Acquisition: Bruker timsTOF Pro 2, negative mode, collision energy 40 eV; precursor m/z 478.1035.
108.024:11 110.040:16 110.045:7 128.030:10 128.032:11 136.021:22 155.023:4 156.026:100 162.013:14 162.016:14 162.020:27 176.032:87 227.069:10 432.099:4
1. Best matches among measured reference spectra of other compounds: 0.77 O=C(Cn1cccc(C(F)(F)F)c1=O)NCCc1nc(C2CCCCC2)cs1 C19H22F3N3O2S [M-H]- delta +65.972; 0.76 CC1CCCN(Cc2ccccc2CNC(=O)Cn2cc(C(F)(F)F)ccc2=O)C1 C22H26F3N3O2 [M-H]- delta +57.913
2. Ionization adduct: [M+HCOO]-
3. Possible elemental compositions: C21H18F3N3O2S (-4.4 ppm), C12H24ClN5O8S (+4.4 ppm), C12H17FN9O6P (+6.8 ppm); 253 CHNOPSFCl formulas within 10 ppm
4. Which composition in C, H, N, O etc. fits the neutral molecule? C21H18F3N3O2S
5. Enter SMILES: c1cccc(-c2nc3c(s2)C(NC(=O)Cn2cccc(C(F)(F)F)c2=O)CCC3)c1
